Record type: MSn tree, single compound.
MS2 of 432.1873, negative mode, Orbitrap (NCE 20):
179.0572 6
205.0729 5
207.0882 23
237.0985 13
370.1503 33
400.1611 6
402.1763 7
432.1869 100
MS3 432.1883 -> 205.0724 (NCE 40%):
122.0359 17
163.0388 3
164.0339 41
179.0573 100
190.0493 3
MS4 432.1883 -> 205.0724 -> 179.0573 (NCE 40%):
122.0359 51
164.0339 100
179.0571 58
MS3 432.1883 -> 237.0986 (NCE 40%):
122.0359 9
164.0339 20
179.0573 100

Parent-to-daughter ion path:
C20H26N5O6- -(C11H17NO4)-> C9H9N4O2- -(C2H2)-> C7H7N4O2-
C20H26N5O6- -(C10H13NO3)-> C10H13N4O3-
Adduct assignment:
[M-H]-
Formula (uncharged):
C20H27N5O6
Molecule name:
Sdz mks 492
Structure, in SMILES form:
COCCn1c(NC(CO)c2ccc(OC)c(OC)c2)nc2c1c(=O)n(C)c(=O)n2C
